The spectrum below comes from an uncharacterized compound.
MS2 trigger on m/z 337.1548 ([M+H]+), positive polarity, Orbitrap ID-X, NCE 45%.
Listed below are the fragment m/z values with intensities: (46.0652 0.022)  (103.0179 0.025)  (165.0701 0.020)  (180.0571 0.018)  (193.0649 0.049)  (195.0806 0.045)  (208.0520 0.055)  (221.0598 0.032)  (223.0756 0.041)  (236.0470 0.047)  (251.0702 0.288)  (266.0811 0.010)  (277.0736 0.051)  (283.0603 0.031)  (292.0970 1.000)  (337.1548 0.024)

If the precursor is [M+H]+, then M = 337.1548 - 1.0073 = 336.1475 Da.
27 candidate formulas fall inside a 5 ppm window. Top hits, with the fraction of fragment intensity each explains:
C11H22FN6O3P +0.1 ppm, 90%
C20H20N2O3 +0.4 ppm, 98%
C12H22ClFN6O2 -0.5 ppm, 89%
C12H21F5N2O3 +0.9 ppm, 92%
C10H18F2N8O3 +1.6 ppm, 90%
Fragment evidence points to C20H20N2O3; deviation +0.4 ppm, 12 rings plus double bonds.
Which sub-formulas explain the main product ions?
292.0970 C18H14NO3+, loss of dimethylamine or ethylamine (C2H7N)
277.0736 C17H11NO3+, loss of C3H10N
251.0702 C16H11O3+, loss of C4H10N2
208.0520 C14H8O2+, loss of C6H13N2O
193.0649 C14H9O+, loss of C6H12N2O2
Substructure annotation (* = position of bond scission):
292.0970 *C(C)=Nc1ccc(C(=O)c2coc3ccc(OC)cc23)cc1
251.0702 *c1ccc(C(=O)c2coc3ccc(OC)cc23)cc1
Structure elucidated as COc1ccc2occ(C(=O)c3ccc(N=C(C)N(C)C)cc3)c2c1; its formula is C20H20N2O3.
Compound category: Organooxygen compounds / Carbonyl compounds
